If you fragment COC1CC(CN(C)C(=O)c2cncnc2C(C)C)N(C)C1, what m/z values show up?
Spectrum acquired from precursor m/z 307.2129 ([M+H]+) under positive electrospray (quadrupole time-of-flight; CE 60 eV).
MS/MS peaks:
Peak	m/z	abundance (%)
1	149.072	49
2	131.061	100
3	128.108	17
4	122.061	7
5	121.077	42
6	119.061	20
7	107.061	10
8	104.050	43
9	96.081	46
10	94.066	62
11	93.058	7
12	93.045	7
13	82.066	38
14	81.058	30
15	80.050	31
16	77.039	24
CCS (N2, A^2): 173.2
